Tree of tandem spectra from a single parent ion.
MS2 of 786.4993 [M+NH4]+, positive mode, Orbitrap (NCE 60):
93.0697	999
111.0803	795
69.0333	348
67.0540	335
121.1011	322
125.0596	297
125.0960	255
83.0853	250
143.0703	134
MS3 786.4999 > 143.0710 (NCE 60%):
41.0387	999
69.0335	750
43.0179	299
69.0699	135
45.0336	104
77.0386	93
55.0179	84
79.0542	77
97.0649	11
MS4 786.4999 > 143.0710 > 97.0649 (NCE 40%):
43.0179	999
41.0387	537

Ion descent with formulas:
C41H72NO13+ -(C34H61NO10)-> C7H11O3+ -(CH2O2)-> C6H9O+
{"formula": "C41H68O13", "class": "Organic acids and derivatives > Carboxylic acids and derivatives > Tetracarboxylic acids and derivatives", "smiles": "CCC(O)CC1CCC(C(C)C(=O)OC(C)CC2CCC(C(C)C(=O)OC(C)CC3CCC(C(C)C(=O)OC(C)CC4CCC(C(C)C(=O)O)O4)O3)O2)O1"}
